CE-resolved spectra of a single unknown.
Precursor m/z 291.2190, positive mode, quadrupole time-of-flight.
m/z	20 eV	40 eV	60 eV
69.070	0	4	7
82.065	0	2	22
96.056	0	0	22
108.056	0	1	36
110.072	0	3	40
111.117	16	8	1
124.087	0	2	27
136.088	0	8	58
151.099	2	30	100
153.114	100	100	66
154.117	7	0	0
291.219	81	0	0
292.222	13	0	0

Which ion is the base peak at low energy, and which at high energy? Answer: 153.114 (C7H13N4+) and 151.099 (C7H11N4+), respectively.
Determine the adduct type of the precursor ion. [M+H]+
Q: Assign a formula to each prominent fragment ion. 153.114 C7H13N4+, 151.099 C7H11N4+, 136.088 C7H10N3+, 124.087 C6H10N3+, 111.117 C8H15+, 110.072 C5H8N3+, 108.056 C5H6N3+, 96.056 C4H6N3+
Molecular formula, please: C16H26N4O
Connectivity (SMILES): CCC1CCC(C(=O)N2CCC(c3nnc[nH]3)CC2)CC1
Any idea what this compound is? 1-[(1s,4r)-4-ethylcyclohexanecarbonyl]-4-(4H-1,2,4-triazol-3-yl)piperidine
